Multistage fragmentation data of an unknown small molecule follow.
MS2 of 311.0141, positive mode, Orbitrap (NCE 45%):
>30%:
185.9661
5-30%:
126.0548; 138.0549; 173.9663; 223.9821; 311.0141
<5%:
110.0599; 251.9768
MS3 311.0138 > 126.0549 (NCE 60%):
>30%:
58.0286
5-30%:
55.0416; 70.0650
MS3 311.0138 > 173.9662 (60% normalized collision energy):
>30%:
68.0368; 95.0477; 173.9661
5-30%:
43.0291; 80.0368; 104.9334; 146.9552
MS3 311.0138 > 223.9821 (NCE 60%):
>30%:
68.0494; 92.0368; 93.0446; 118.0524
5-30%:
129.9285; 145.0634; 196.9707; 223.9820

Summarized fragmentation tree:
C11H12BrN4O2+ -(C5H4BrN3)-> C6H8NO2+
C11H12BrN4O2+ -(C7H7NO2)-> C4H5BrN3+
C11H12BrN4O2+ -(C3H5NO2)-> C8H7BrN3+
1. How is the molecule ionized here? [M+H]+
2. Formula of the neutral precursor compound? C11H11BrN4O2
3. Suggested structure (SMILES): CN1C(=O)C2CN(c3ncc(Br)cn3)CC2C1=O
